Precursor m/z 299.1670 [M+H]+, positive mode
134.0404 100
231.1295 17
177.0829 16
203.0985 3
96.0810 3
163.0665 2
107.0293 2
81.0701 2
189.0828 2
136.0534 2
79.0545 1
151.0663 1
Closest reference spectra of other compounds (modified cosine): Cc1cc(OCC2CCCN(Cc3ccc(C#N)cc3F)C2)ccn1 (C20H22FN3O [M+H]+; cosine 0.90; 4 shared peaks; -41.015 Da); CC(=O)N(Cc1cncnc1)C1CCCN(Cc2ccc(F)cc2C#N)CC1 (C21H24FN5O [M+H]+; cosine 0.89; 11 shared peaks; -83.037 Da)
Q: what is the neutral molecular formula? C17H19FN4
Proposed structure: c1(F)ccc(CN2CCCCC2Cn2cccn2)c(C#N)c1
Instrument: Bruker timsTOF Pro 2
CE: 40 eV
CCS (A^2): 164.4
